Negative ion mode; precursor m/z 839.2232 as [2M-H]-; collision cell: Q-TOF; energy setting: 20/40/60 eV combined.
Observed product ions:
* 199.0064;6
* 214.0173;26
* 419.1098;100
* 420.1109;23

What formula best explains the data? C20H21FN2O5S. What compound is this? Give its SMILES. COC(=O)c1ccc(S(=O)(=O)N2CCC(C(=O)Nc3ccc(F)cc3)CC2)cc1.
